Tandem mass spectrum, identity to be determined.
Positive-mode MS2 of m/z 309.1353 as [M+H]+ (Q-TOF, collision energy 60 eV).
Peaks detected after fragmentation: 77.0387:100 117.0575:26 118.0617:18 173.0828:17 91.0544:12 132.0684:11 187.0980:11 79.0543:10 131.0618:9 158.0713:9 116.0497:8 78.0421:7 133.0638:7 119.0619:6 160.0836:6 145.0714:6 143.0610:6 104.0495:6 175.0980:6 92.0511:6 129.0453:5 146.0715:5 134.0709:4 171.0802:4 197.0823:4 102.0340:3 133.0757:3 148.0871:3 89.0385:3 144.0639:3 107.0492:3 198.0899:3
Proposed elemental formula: C17H16N4O2. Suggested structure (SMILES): Cn1cnnc1-c1ccccc1NC(=O)COc1ccccc1.
